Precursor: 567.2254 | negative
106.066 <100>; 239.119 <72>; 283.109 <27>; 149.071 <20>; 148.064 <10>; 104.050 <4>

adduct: [2M-H]-
formula: C16H16N2O3
precursor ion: C32H31N4O6-
smiles: Cc1ccc(C(=O)NCc2cccc(C(=O)O)c2)c(C)n1
name: 3-{[(2,6-dimethylpyridin-3-yl)formamido]methyl}benzoic acid
instrument: Bruker timsTOF Pro 2
collision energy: 60 eV
ccs: 237.8
